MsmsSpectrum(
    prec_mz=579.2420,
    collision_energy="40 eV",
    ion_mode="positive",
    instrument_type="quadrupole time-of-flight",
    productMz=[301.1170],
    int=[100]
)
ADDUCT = [2M+Na]+
NEUTRAL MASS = 278.1267
FORMULA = C14H18N2O4
PRECURSOR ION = C28H36N4NaO8+
RDBE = 7
